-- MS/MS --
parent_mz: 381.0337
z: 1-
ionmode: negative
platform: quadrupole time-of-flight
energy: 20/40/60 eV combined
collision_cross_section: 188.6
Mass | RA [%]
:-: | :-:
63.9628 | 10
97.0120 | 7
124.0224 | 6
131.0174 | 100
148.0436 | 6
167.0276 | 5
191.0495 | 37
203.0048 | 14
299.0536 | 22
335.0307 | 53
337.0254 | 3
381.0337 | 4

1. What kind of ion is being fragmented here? [M+HCOO]-
2. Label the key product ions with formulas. 335.0307 C12H16ClN2O3S2-; 299.0536 C12H15N2O3S2-; 203.0048 C7H8ClN2OS-; 191.0495 C6H11N2O3S-; 148.0436 C5H10NO2S-; 131.0174 C5H7O2S-; 97.0120 C5H5S-; 63.9628 O2S-
3. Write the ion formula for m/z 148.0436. C5H10NO2S-
4. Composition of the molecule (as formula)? C12H17ClN2O3S2
5. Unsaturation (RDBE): 5
6. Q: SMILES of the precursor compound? O=C(NCCc1ccc(Cl)s1)NC1CCCS(=O)(=O)C1
7. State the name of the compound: 3-[2-(5-chlorothiophen-2-yl)ethyl]-1-(1,1-dioxo-1lambda6-thian-3-yl)urea
